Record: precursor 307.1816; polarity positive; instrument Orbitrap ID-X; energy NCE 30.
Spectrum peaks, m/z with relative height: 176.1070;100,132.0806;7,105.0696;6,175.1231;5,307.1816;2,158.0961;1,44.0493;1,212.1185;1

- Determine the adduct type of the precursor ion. [M+H]+
- Which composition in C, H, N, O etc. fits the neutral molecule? C20H22N2O
- Which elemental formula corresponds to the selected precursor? C20H23N2O+
- What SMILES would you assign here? Cc1cccc(CC(=O)NCCn2c(C)cc3ccccc32)c1
